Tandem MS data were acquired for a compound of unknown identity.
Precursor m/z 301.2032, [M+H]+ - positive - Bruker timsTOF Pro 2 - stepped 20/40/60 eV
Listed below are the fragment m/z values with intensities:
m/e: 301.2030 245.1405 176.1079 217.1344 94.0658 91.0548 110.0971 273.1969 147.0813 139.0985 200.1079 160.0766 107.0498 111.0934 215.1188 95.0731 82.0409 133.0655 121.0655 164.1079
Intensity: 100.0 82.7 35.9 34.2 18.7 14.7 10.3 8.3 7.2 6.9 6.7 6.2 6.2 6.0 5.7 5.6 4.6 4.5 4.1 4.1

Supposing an [M+H]+ ion, M works out to 301.2032 - 1.0073 = 300.1959 Da.
The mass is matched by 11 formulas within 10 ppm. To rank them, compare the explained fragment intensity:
C17H24N4O +3.0 ppm, 98%
C10H21FN10 +8.2 ppm, 86%
C9H26ClFN8 +2.1 ppm, 60%
The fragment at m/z 147.0813 argues against C10H21FN10, since only C17H24N4O gives a fit, namely C10H11O+.
Fragments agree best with C17H24N4O, which has 8 rings plus double bonds and a +3.0 ppm error.
Annotated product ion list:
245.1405 C13H17N4O+, loss of butene (C4H8)
176.1079 C11H14NO+, loss of C6H11N3
160.0766 C10H10NO+, loss of C7H15N3
147.0813 C10H11O+, loss of C7H14N4
139.0985 C6H11N4+, loss of C11H14O
94.0658 C6H8N+, loss of C11H17N3O
91.0548 C7H7+, loss of C10H18N4O; benzyl/tropylium
The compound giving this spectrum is 4-[(1-tert-butyl-1H-1,2,3-triazol-4-yl)methyl]-3-methyl-2,3,4,5-tetrahydro-1,4-benzoxazepine, C17H24N4O, SMILES O1CC(C)N(Cc2cn(C(C)(C)C)nn2)Cc2ccccc21.
